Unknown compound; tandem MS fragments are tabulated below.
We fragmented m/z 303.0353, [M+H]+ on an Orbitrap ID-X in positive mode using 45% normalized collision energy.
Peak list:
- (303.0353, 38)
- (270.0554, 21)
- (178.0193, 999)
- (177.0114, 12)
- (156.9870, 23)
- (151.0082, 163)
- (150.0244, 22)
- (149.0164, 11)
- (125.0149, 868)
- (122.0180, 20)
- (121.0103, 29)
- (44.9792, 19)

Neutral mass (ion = [M+H]+): 303.0353 - 1.0073 = 302.0280 Da.
Accurate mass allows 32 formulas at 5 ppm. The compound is C15H11ClN2OS (-0.1 ppm, 11 rings plus double bonds).
MS2 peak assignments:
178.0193 C8H6N2OS+, loss of C7H6Cl
125.0149 C7H6Cl+, loss of C8H6N2OS; chlorobenzyl
Our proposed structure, n1nc(-c2ccco2)ccc1SCc1cccc(Cl)c1, matches the formula C15H11ClN2OS.
